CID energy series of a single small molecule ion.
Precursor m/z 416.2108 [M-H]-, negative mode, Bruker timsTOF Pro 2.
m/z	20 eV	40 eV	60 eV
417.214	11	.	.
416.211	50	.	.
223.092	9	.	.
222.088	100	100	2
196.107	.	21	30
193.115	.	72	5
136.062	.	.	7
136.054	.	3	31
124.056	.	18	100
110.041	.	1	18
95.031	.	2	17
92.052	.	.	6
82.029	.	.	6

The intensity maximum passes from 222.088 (C10H12N3O3-) at low energy to 124.056 (C7H7FN-) at high energy.
1. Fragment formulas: 222.088 C10H12N3O3-; 196.107 C9H14N3O2-; 193.115 C11H14FN2-; 124.056 C7H7FN-; 110.041 C6H5FN-; 95.031 C6H4F-
2. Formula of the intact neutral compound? C21H28FN5O3
3. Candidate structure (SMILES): CC1CN(c2cccc(F)c2)CCN1C(=O)NCC1CCCC12NC(=O)N(C)C2=O
